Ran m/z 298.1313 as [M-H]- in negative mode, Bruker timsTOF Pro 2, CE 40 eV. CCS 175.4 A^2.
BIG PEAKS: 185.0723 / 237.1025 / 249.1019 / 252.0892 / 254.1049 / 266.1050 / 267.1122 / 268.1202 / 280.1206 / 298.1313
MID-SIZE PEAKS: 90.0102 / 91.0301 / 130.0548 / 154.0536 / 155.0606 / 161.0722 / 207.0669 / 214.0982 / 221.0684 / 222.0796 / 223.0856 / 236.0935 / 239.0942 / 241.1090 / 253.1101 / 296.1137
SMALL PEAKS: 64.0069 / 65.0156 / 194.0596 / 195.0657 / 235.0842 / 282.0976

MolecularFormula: C15H17N5O2. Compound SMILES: COCc1cccc(Nc2ncnc3c2cnn3CCO)c1.
